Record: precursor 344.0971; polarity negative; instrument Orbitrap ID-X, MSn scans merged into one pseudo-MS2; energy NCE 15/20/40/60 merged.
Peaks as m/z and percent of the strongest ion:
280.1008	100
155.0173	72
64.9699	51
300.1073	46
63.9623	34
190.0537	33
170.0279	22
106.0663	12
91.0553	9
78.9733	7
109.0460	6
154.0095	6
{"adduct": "[M-H]-", "neutral_mass": "345.1046", "precursor_ion": "C15H19FNO5S-", "fragments": "280.1008 C14H18NO3S-, 155.0173 C7H7O2S-, 64.9699 HO2S-", "formula": "C15H20FNO5S", "rdbe": "6", "groups": "carboxylic acid; sulfonamide; benzene ring; aryl fluoride", "smiles": "Cc1cc(C(=O)O)c(F)c(S(=O)(=O)NCC2CCOCC2C)c1"}
